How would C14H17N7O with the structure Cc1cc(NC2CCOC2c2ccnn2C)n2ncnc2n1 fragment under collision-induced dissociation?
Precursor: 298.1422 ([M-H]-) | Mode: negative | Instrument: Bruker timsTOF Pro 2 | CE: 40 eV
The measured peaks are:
148.063;100 = C6H6N5-
133.052;44 = C6H5N4-
83.035;28
147.055;15 = C8H7N2O-
81.045;13 = C4H5N2-
107.035;11
159.067;10 = C8H7N4-
298.141;9 = C14H16N7O-
120.044;4 = C7H6NO-
106.040;4
161.083;4 = C8H9N4-
188.094;4 = C9H10N5-
188.058;4 = C8H6N5O-
186.077;3 = C9H8N5-
117.045;3 = C7H5N2-
184.062;2 = C9H6N5-
CCS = 182.9
